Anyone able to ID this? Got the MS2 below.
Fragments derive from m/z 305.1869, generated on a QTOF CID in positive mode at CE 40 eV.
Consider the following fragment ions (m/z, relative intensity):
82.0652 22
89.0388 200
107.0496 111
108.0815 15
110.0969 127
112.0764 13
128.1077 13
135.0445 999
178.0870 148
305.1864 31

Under [M+H]+, neutral M equals 305.1869 - 1.0073 = 304.1796 Da.
There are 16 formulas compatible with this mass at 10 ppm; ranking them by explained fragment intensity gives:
C17H24N2O3 +3.1 ppm, 100%
C15H21FN6 -5.1 ppm, 22%
C10H24N8OS +0.8 ppm, 18%
C11H25N6O2P +6.5 ppm, 18%
C10H21FN8O2 +8.1 ppm, 18%
C17H24N2O3 accounts for m/z 135.0445 as C8H7O2+, something the runner-up C15H21FN6 cannot do.
Fragment-based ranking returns C17H24N2O3; error = +3.1 ppm, RDBE = 7.
Explaining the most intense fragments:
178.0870 C10H12NO2+, loss of C7H13NO
135.0445 C8H7O2+, loss of C9H18N2O
110.0969 C7H12N+, loss of C10H13NO3
107.0496 C7H7O+, loss of C10H18N2O2
89.0388 C7H5+, loss of C10H20N2O3
The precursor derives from {3-[(4aS,8aR)-6-ethyl-octahydro-2H-pyrido[4,3-b][1,4]oxazine-4-carbonyl]phenyl}methanol (C17H24N2O3), SMILES CCN1CCC2OCCN(C(=O)c3cccc(CO)c3)C2C1.
